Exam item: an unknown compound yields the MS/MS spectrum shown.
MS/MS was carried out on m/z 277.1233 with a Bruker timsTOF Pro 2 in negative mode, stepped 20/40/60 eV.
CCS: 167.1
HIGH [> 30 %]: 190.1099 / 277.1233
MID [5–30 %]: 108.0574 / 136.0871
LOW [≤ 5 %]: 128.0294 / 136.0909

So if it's [M-H]-, the molecule itself is 277.1233 + 1.0073 = 278.1306 Da.
Mass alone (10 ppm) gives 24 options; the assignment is C12H18N6S, error -2.8 ppm, RDBE 7.
Product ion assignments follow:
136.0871 C7H10N3-, loss of C5H7N3S
128.0294 C4H6N3S-, loss of C8H11N3
108.0574 C5H6N3-, loss of C7H11N3S
Interpreted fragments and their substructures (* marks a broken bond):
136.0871 *Cc1nnc2n1CCCC2
128.0294 *Nc1nc(CC)ns1
Candidate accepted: CCc1nsc(NCCc2nnc3n2CCCC3)n1, C12H18N6S.
